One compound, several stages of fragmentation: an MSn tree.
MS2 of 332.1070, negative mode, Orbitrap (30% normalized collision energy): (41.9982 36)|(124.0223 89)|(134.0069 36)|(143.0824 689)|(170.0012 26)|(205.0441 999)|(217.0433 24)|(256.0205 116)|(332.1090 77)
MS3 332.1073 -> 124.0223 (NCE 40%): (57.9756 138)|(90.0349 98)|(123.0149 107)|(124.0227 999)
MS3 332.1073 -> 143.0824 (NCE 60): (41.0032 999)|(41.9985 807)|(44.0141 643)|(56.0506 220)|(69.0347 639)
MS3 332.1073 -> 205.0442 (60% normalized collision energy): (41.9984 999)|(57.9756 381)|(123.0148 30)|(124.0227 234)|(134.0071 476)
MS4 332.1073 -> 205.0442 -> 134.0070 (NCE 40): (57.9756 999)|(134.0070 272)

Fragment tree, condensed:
C16H18N3O3S- -(C10H7NOS)-> C6H11N2O2-
C16H18N3O3S- -(C6H9NO2)-> C10H9N2OS- -(C3H5NO)-> C7H4NS-
adduct: [M-H]-
formula: C16H19N3O3S
smiles: NC(=O)C1(O)CCN(C(=O)CCc2nc3ccccc3s2)CC1
